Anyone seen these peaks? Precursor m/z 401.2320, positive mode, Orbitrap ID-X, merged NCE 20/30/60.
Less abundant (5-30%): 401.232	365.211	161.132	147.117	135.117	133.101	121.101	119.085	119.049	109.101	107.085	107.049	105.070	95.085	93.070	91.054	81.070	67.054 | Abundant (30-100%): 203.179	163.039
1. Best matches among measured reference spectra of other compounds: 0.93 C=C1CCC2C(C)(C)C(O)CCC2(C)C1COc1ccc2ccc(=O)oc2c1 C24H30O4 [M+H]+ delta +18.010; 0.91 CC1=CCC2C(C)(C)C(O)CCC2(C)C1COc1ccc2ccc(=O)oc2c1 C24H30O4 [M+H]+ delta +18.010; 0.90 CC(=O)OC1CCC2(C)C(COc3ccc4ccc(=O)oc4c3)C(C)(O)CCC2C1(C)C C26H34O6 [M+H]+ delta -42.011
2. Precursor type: [M+H]+
3. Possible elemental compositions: C24H32O5 (-0.6 ppm), C16H36N2O7S (+1.0 ppm), C19H33ClN4O3 (+1.5 ppm), C18H33N4O4P (+2.0 ppm), C21H33FO6 (-3.5 ppm); 33 CHNOPSFCl formulas within 5 ppm
4. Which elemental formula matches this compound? C24H32O5
5. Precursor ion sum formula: C24H33O5+
6. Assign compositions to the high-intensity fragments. 365.211 C24H29O3+, 203.179 C15H23+, 163.039 C9H7O3+
7. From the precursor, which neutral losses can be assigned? H4O2 (two waters) to 365.211
8. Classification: Phenylpropanoids and polyketides > Coumarins and derivatives
9. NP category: Shikimates and Phenylpropanoids / Coumarins
10. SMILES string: CC1(C)C(O)CCC2(C)C(COc3ccc4ccc(=O)oc4c3)C(C)(O)CCC12
11. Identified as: 7-[(2,6-dihydroxy-2,5,5,8a-tetramethyl-3,4,4a,6,7,8-hexahydro-1H-naphthalen-1-yl)methoxy]chromen-2-one
12. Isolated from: Ferula assa-foetida, Ferula sinaica, Ferula sinkiangensis and others
